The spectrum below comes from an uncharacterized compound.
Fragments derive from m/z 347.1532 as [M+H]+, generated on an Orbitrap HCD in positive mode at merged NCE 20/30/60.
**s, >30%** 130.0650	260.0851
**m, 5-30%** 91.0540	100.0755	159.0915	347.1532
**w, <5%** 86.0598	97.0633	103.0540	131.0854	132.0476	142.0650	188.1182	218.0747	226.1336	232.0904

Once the [M+H]+ adduct is accounted for, M = 347.1532 - 1.0073 = 346.1459 Da.
formula_candidates=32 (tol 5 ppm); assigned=C17H22N4O2S; error=-1.2 ppm; rdbe=9
Peak-by-peak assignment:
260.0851 C13H14N3OS+, loss of morpholine (C4H9NO)
100.0755 C5H10NO+, loss of C12H13N3OS; methylene-morpholinium
91.0540 C7H7+, loss of C10H16N4O2S; benzyl/tropylium
Interpreted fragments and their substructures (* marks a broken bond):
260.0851 *C(=O)CSc1nnc(CCc2ccccc2)n1C
91.0540 *Cc1ccccc1
Structure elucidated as Cn1c(CCc2ccccc2)nnc1SCC(=O)N1CCOCC1; its formula is C17H22N4O2S.
